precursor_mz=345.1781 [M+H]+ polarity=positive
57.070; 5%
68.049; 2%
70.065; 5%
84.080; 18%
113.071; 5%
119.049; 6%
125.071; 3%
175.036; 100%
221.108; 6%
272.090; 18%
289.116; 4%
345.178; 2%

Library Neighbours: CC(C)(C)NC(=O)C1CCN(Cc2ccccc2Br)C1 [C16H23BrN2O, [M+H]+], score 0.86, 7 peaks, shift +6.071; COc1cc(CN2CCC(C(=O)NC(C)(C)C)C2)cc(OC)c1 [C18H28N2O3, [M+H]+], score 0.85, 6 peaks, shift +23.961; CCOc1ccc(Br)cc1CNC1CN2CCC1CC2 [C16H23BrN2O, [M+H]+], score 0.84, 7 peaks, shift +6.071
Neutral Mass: 344.1712
Formula: C17H23F3N2O2
Diagnostic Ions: 70.065 = pyrrolinium (proline/pyrrolidine immonium), 57.070 = butyl cation
Name: N-tert-butyl-1-{[4-(trifluoromethoxy)phenyl]methyl}pyrrolidine-3-carboxamide
Smiles: FC(F)(F)Oc1ccc(CN2CCC(C(=O)NC(C)(C)C)C2)cc1
Instrument: Orbitrap ID-X
Collision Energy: NCE 45%
